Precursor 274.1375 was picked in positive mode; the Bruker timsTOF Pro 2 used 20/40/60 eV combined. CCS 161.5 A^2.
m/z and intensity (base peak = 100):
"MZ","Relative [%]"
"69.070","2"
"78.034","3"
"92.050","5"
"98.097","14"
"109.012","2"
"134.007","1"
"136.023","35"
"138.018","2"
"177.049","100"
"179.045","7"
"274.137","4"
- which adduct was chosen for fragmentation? [M+H]+
- Calculated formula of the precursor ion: C15H20N3S+
- Can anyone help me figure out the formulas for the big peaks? 177.049 C9H9N2S+, 136.023 C7H6NS+, 98.097 C6H12N+
- Which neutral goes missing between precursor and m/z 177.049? C6H11N
- Elemental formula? C15H19N3S
- Inferred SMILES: s1cc(-c2ccccn2)nc1CCNC1CCCC1
